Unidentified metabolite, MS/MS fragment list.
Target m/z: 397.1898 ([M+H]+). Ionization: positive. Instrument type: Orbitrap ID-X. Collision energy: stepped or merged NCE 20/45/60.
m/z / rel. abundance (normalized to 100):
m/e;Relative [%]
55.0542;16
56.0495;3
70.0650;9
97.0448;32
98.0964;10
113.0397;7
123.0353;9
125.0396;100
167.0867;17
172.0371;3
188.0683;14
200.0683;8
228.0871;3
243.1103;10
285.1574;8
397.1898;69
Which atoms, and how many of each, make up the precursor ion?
C21H25F4N2O+
Which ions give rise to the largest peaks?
188.0683 C9H9F3N+, 167.0867 C10H12FO+, 125.0396 C7H6FO+, 97.0448 C6H6F+, 55.0542 C4H7+
m/z 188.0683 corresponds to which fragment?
C9H9F3N+
Which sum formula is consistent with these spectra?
C21H24F4N2O
Total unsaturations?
9
Substructures:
tertiary amine, aniline nitrogen, benzene ring, piperazine, trifluoromethyl, aryl fluoride
Give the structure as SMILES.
c1(N2CCN(CCCCOc3ccc(F)cc3)CC2)cccc(C(F)(F)F)c1
